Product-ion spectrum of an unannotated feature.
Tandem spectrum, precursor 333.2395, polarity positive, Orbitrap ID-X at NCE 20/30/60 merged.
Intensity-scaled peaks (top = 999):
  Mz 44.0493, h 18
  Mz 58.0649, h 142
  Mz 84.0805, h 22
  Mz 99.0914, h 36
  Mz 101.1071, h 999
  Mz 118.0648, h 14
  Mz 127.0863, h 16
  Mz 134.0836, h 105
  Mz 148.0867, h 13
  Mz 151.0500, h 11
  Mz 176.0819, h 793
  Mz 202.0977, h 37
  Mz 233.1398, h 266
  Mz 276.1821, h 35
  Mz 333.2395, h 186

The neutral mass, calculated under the [M+H]+ assumption, is 333.2395 - 1.0073 = 332.2322 Da.
Only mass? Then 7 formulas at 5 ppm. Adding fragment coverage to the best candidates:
C17H36N2S2 +0.7 ppm, 61%
C17H28N6O -0.7 ppm, 100%
C14H29FN6O2 -4.2 ppm, 53%
No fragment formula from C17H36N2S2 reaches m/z 176.0819, yet C17H28N6O explains it as C9H10N3O+.
Consensus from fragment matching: C17H28N6O (-0.7 ppm error, RDBE 7).
Peak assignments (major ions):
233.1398 C12H17N4O+, loss of C5H12N2
202.0977 C11H12N3O+, loss of C6H17N3
176.0819 C9H10N3O+, loss of C8H19N3
134.0836 C8H10N2+, loss of C9H19N4O
101.1071 C5H13N2+, loss of C12H16N4O
99.0914 C5H11N2+, loss of C12H18N4O
58.0649 C3H8N+, loss of C14H21N5O
Spectrum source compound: CN1CCN(C(=O)NCc2ccnc(N3CCN(C)CC3)c2)CC1, C17H28N6O.
